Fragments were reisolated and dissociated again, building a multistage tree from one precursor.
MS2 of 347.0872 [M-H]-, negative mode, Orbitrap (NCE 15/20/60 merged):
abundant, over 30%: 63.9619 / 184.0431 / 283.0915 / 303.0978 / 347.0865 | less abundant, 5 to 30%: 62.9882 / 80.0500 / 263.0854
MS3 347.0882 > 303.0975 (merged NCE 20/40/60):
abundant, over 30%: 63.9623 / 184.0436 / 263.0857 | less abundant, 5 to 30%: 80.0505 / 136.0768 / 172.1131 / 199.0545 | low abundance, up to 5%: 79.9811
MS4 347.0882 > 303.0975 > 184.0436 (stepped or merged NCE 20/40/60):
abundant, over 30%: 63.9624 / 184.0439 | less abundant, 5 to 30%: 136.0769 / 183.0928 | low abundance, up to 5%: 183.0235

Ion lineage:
C14H17F2N2O4S- -(CO2)-> C13H17F2N2O2S- -(C5H7F2N)-> C8H10NO2S-
{"formula": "C14H18F2N2O4S", "smiles": "O=C(O)C1CN(S(=O)(=O)c2cccc(N(C)C)c2)CCC1(F)F"}
